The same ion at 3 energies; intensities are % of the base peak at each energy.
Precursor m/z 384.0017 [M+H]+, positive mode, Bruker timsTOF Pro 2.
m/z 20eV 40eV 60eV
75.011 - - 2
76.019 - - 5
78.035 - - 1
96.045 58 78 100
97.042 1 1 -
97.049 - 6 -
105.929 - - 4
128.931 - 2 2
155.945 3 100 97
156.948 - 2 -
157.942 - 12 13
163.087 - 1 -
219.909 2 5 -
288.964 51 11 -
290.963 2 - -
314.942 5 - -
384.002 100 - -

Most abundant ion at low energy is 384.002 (C14H15BrN3O3S+); at high energy it is 96.045 (C5H6NO+).
{"fragments": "288.964 C9H10BrN2O2S+; 155.945 C5H3BrN+; 96.045 C5H6NO+", "formula": "C14H14BrN3O3S", "name": "3-bromo-5-{[3-(pyridin-4-yloxy)pyrrolidin-1-yl]sulfonyl}pyridine", "smiles": "O=S(=O)(c1cncc(Br)c1)N1CCC(Oc2ccncc2)C1"}
